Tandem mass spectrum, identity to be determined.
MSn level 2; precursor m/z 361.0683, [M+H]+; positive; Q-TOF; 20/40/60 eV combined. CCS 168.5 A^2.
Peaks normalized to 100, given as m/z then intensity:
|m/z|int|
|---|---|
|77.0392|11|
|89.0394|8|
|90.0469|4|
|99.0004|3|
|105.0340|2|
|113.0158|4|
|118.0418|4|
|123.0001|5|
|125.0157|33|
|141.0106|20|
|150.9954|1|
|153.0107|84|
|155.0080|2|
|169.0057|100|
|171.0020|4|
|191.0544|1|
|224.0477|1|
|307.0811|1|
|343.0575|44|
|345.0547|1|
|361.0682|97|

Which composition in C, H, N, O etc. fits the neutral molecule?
C14H12ClF3N4O2
Substructures:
carboxylic acid; tertiary amine; benzene ring; trifluoromethyl; aryl chloride
Compound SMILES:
O=C(O)c1ccc(Cl)c(CN2CCn3c(nnc3C(F)(F)F)C2)c1
